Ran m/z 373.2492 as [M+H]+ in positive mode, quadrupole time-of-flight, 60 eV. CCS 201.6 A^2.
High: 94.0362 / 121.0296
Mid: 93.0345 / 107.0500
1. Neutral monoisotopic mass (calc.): 372.2413
2. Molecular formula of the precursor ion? C22H33N2O3+
3. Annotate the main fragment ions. 121.0296 C7H5O2+; 107.0500 C7H7O+; 93.0345 C6H5O+
4. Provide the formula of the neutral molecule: C22H32N2O3
5. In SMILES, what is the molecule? C1CC(N)CC(C2CCN(C(=O)c3cccc(OC4CCCC4)c3)CC2)O1
